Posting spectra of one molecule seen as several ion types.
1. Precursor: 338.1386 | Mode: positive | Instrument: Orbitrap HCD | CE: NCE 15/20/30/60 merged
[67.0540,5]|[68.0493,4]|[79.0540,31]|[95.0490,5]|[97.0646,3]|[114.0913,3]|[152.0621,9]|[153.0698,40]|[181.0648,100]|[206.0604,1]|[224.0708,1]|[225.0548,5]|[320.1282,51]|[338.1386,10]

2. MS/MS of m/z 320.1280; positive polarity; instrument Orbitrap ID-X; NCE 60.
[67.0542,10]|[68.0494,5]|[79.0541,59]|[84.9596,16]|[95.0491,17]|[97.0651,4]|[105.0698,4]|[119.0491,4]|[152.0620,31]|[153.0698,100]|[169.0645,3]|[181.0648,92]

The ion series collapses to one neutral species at 337.1313 from 338.1386 as [M+H]+; 337.1313 from 320.1280 as [M+H-H2O]+.
Question: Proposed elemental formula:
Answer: C20H19NO4
Question: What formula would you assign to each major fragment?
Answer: from the [M+H]+ precursor, 320.1282 C20H18NO3+, 181.0648 C13H9O+, 153.0698 C12H9+, 152.0621 C12H8+, 79.0540 C6H7+
Question: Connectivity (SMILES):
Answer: C1C2CCC(O2)C1NC(=O)c1ccccc1-c1ccccc1C(=O)O
